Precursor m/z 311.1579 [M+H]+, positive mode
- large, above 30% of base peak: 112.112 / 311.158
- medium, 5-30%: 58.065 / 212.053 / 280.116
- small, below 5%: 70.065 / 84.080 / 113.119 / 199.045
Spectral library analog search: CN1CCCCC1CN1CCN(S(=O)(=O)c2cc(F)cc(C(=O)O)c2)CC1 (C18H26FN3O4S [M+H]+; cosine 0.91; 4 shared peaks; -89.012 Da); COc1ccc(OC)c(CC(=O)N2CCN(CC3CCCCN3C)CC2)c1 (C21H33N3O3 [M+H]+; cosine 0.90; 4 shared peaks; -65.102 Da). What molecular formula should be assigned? C19H22N2S. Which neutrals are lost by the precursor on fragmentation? CH5N (methylamine) to 280.116. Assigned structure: CN1CCCC(CN2c3ccccc3Sc3ccccc32)C1. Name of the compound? Pecazine. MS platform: Orbitrap ID-X. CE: 20% (normalized).
